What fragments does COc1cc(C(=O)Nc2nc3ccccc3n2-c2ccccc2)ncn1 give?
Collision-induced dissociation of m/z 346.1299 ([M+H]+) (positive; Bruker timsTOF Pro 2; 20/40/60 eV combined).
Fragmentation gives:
346.1310; 100 | 236.0826; 93 | 111.0559; 13 | 70.0297; 8 | 195.0698; 6 | 208.0875; 5
